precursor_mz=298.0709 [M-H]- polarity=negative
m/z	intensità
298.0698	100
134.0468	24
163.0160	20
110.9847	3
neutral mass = 299.0783
formula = C10H14N5O4P
precursor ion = C10H13N5O4P-
class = Imidazopyrimidines / Purines and purine derivatives
groups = imidazole, pyrimidine
smiles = Nc1ncc2ncn(CC3(OCP(=O)(O)O)CC3)c2n1
name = Besifovir
instrument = Orbitrap ID-X
collision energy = 20% (normalized)
